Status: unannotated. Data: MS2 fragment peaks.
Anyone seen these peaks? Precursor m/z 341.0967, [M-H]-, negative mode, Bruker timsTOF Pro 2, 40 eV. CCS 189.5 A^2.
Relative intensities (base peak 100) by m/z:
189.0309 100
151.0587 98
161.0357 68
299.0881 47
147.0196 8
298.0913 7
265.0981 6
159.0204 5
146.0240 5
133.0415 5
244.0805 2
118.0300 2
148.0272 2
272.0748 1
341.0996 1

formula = C18H18N2O3S
smiles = O=C1COc2ccc(NC(=O)c3cc4c(s3)CCCCC4)cc2N1
